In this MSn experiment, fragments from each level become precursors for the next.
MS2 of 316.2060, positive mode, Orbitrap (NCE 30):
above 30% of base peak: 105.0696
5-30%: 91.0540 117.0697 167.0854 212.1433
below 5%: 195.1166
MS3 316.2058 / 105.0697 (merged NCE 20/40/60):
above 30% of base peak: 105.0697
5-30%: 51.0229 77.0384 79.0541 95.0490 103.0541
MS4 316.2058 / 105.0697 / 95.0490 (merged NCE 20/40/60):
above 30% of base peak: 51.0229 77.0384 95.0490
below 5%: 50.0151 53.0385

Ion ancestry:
C23H26N+, minus C15H17N gives C8H9+
ADDUCT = [M+H]+
FORMULA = C23H25N
SMILES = CC(NCCC(c1ccccc1)c1ccccc1)c1ccccc1
NAME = fendiline
